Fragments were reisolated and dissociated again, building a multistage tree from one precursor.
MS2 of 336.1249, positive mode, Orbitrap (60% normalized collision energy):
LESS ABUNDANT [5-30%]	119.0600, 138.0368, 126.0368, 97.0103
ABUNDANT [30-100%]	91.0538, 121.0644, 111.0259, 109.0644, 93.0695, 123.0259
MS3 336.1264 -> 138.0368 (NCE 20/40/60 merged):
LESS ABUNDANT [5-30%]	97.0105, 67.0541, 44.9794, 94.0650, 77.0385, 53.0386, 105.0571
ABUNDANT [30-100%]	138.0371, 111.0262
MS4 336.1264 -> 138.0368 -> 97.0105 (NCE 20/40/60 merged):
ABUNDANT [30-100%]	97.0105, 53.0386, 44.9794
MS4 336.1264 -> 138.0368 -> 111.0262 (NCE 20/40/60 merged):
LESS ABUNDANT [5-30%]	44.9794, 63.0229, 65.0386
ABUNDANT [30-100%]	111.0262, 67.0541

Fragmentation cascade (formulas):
C17H22NO4S+ -(C10H14O4)-> C7H8NS+ -(C2H3N)-> C5H5S+
C17H22NO4S+ -(C10H14O4)-> C7H8NS+ -(CHN)-> C6H7S+
- Which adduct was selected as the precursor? [M+H]+
- MolecularFormula: C17H21NO4S
- Structure, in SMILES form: C(Oc1ccccc1C)C(=O)NCC(OCCO)c1ccsc1
